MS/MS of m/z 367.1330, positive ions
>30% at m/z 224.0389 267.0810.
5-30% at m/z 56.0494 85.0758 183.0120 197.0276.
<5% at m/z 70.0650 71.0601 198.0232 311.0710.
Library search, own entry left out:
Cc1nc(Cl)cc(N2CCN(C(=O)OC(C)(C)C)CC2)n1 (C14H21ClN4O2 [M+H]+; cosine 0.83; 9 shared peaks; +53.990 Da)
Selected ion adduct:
[M+H]+
Possible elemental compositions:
C25H18O3 (+0.4 ppm), C17H20ClFN4O2 (-0.4 ppm), C14H21ClF2N4O3 (-3.6 ppm); 56 CHNOPSFCl formulas within 5 ppm
From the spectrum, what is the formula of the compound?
C17H20ClFN4O2
Hydrogen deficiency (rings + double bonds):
9
Groups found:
carbamate, benzene ring, piperazine, pyrimidine, aryl fluoride, aryl chloride
Can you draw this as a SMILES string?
CC(C)(C)OC(=O)N1CCN(c2ncnc3c(F)cc(Cl)cc23)CC1
MS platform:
Orbitrap ID-X
Collision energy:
NCE 60%
